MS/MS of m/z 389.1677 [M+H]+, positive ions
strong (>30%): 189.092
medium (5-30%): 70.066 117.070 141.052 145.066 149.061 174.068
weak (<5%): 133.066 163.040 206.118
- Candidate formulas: C12H25FN4O9 (-0.3 ppm), C21H22F2N2O3 (+1.5 ppm), C24H21FN2O2 (+4.4 ppm), C16H31ClF2N2S2 (+4.9 ppm), C11H26F2N8OS2 (-9.0 ppm); 109 CHNOPSFCl formulas within 10 ppm
- Give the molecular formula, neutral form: C21H22F2N2O3
- The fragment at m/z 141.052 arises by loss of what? C13H16N2O3
- What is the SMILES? O=C(NCc1ccc(C(F)F)cc1)N1CCCC1c1cccc2c1OCCO2
- Compound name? N-{[4-(difluoromethyl)phenyl]methyl}-2-(2,3-dihydro-1,4-benzodioxin-5-yl)pyrrolidine-1-carboxamide
- Which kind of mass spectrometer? Bruker timsTOF Pro 2
- Collision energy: 40 eV
- Collision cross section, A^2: 189.3
